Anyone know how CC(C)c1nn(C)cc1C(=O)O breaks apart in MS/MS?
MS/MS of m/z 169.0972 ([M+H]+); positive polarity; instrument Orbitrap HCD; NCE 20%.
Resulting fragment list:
strong (>30%): 127.0500 [C5H7N2O2+] 169.0971 [C8H13N2O2+]
medium (5-30%): 83.0602 [C4H7N2+]
weak (<5%): 109.0395 [C5H5N2O+]
